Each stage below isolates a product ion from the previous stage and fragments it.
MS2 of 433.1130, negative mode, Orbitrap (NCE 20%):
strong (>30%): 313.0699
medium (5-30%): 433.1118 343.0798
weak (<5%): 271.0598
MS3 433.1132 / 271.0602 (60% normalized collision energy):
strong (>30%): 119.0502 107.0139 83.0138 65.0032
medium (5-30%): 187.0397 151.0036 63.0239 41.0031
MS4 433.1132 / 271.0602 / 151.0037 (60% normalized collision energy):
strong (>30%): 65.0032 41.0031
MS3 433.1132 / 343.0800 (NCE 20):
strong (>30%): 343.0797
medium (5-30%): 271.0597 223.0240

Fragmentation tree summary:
C21H21O10-, minus C6H10O5 gives C15H11O5-, minus C8H8O gives C7H3O4-
C21H21O10-, minus C3H6O3 gives C18H15O7-
ADDUCT	[M-H]-
FORMULA	C21H22O10
CLASS	Phenylpropanoids and polyketides > Flavonoids > Flavonoid glycosides
SMILES	O=C1CC(c2ccc(O)cc2)Oc2cc(O)c(C3OC(CO)C(O)C(O)C3O)c(O)c21
NAME	Naringenin-6-C-glucoside
